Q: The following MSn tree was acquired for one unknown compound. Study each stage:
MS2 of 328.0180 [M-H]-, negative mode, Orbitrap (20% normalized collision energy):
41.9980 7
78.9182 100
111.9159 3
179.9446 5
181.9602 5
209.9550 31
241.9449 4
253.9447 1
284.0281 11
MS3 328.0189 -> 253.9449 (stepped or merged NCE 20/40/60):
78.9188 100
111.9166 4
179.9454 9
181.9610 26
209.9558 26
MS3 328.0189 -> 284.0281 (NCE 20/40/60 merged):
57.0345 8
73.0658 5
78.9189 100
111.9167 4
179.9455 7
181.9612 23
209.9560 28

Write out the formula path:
C13H15BrNO4- -(C4H10O)-> C9H5BrNO3-
C13H15BrNO4- -(CO2)-> C12H15BrNO2-
Q: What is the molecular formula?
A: C13H16BrNO4
Q: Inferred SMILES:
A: CC(C)(C)OC(=O)NC(C(=O)O)c1ccc(Br)cc1
